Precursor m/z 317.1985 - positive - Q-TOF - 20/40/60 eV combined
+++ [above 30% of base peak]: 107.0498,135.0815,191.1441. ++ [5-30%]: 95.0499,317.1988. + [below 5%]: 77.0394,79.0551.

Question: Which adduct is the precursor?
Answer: [M+H]+
Question: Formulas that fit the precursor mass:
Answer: C9H26ClFN8O (+3.2 ppm), C17H24N4O2 (+4.1 ppm), C12H25ClN8 (+6.8 ppm), C12H24F4N4O (+8.2 ppm); 19 CHNOPSFCl formulas within 10 ppm
Question: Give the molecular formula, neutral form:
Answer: C17H24N4O2
Question: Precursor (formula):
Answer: C17H25N4O2+
Question: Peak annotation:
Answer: 191.1441 C13H19O+, 135.0815 C9H11O+, 107.0498 C7H7O+, 95.0499 C6H7O+, 77.0394 C6H5+
Question: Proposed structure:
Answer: CC(C)COc1ccc(C(C)(C)C(=O)NCc2nnc[nH]2)cc1
